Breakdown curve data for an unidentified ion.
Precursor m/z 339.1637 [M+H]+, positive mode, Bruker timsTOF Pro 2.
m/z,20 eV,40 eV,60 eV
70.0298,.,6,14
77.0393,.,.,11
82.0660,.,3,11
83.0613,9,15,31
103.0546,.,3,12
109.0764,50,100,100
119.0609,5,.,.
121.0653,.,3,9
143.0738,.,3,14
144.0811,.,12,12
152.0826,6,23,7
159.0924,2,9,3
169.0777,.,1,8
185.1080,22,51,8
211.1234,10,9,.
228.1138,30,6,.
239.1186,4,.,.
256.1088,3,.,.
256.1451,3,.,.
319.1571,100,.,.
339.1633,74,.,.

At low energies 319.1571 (C16H20FN4O2+) dominates the spectrum; 109.0764 (C6H9N2+) does so at high energies.
Q: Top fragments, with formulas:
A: 319.1571 C16H20FN4O2+; 185.1080 C9H14FN2O+; 109.0764 C6H9N2+; 103.0546 C8H7+; 83.0613 C4H7N2+; 70.0298 C3H4NO+
Q: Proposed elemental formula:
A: C16H20F2N4O2
Q: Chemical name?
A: 1-{1-[3-(difluoromethoxy)phenyl]ethyl}-3-[1-(1-methyl-1H-pyrazol-4-yl)ethyl]urea
Q: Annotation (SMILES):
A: CC(NC(=O)NC(C)c1cnn(C)c1)c1cccc(OC(F)F)c1
